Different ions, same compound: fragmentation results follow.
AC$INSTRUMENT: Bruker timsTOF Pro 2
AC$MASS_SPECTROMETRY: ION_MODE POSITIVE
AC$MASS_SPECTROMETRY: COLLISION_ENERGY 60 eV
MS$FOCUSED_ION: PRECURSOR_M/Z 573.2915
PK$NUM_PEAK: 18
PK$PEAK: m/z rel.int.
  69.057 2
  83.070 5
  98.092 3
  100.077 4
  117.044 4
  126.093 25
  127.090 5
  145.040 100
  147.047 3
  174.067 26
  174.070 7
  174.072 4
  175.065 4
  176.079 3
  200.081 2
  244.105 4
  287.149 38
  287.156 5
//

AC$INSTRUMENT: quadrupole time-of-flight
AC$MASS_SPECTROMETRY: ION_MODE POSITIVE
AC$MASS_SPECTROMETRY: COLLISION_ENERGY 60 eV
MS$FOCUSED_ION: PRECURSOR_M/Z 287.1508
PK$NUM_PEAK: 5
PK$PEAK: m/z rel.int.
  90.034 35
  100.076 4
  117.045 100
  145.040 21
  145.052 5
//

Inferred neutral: 286.1421 from 573.2915 as [2M+H]+, 286.1435 from 287.1508 as [M+H]+
Formula	C15H18N4O2
Fragments	from the [M+H]+ precursor, 145.040 C8H5N2O+, 117.045 C7H5N2+, 100.076 C5H10NO+
Smiles	O=C(c1ccc2[nH]cnc2c1)N1CC(N2CCOCC2)C1
